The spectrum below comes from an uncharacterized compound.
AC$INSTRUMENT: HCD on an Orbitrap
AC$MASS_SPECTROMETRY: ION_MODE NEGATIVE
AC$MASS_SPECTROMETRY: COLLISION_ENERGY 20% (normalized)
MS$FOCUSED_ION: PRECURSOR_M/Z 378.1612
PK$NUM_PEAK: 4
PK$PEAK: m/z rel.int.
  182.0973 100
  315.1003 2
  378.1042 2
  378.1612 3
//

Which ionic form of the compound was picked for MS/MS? [M-H]-. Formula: C25H21N3O. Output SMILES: Cc1cc(-c2ccc(CC(=O)Nc3ccc(-c4cccnc4)cc3)cc2)ccn1. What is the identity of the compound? Wnt-C59.
